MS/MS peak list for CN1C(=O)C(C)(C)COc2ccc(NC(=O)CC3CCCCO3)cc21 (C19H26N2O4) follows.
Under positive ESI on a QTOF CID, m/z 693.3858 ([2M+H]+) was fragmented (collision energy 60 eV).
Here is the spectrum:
85.0658 / 99, 136.0641 / 34, 151.0873 / 999, 221.1296 / 731, 277.1551 / 112
CCS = 264.1
